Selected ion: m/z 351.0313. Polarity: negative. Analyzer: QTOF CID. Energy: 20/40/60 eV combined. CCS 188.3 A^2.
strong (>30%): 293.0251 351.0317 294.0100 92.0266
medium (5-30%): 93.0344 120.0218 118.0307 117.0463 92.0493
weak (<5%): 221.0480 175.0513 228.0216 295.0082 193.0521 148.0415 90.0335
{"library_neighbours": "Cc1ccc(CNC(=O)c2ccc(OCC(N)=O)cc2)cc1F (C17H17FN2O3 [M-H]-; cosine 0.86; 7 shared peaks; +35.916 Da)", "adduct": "[M-H]-", "neutral_mass": "352.0381", "formula": "C16H14Cl2N2O3", "smiles": "NC(=O)COc1ccc(C(=O)NCc2ccc(Cl)cc2Cl)cc1"}
